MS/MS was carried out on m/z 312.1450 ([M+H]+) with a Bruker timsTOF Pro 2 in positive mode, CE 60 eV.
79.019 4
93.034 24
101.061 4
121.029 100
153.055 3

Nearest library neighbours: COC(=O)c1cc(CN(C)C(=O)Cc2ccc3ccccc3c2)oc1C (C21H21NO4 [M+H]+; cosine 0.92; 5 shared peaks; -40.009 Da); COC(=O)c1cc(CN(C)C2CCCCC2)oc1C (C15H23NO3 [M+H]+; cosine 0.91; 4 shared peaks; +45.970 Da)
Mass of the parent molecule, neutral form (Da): 311.1369
Composition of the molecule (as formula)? C15H21NO6
Elemental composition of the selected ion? C15H22NO6+
Label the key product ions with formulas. 153.055 C8H9O3+, 121.029 C7H5O2+, 101.061 C5H9O2+, 93.034 C6H5O+, 79.019 C5H3O+
Total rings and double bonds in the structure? 6
Best-matching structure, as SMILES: COC(=O)c1cc(CN(C)C(=O)C2(CO)CCCO2)oc1C
